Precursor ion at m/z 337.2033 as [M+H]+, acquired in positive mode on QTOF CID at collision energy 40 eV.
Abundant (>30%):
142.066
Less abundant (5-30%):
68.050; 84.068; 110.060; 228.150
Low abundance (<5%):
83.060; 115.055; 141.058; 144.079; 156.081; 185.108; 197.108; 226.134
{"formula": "C20H24N4O", "smiles": "Cc1noc(C)c1CN1CCN(Cc2cccc3cccnc23)CC1"}
